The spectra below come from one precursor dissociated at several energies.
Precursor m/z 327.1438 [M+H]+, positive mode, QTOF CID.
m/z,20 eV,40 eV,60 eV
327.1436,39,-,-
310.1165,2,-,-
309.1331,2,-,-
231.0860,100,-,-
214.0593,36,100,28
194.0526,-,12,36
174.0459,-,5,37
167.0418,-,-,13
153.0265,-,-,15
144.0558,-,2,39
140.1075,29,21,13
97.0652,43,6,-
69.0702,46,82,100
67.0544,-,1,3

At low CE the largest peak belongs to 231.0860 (C9H10F3N4+); by high CE, 69.0702 (C5H9+) is largest.
Can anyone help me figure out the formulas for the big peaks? 231.0860 C9H10F3N4+; 214.0593 C9H7F3N3+; 194.0526 C9H6F2N3+; 174.0459 C9H5FN3+; 167.0418 C8H5F2N2+; 144.0558 C8H6N3+; 140.1075 C8H14NO+; 97.0652 C6H9O+. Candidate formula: C15H17F3N4O. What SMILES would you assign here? N#Cc1ccc(C(F)(F)F)nc1NCCNC(=O)C1CCCC1. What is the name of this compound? N-(2-{[3-cyano-6-(trifluoromethyl)pyridin-2-yl]amino}ethyl)cyclopentanecarboxamide.
